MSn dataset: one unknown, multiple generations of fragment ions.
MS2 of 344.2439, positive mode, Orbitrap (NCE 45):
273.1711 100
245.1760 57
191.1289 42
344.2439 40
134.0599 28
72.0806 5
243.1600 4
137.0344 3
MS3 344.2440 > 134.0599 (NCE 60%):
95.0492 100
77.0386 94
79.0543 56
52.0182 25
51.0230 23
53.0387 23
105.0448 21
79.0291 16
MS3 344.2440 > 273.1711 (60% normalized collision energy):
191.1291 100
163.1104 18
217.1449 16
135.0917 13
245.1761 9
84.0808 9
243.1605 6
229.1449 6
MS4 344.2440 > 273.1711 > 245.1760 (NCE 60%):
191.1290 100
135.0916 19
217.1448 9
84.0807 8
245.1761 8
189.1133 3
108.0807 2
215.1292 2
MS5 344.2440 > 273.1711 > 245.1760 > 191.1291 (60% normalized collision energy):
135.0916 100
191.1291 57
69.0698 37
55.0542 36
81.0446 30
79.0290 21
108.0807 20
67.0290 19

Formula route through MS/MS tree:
C19H30N5O+ -(C11H22N4)-> C8H8NO+
C19H30N5O+ -(C4H9N)-> C15H21N4O+ -(CO)-> C14H21N4+ -(C4H6)-> C10H15N4+
{"adduct": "[M+H]+", "formula": "C19H29N5O", "smiles": "O=C(C1CCN(c2cc(N3CCCCC3)ncn2)CC1)N1CCCC1"}
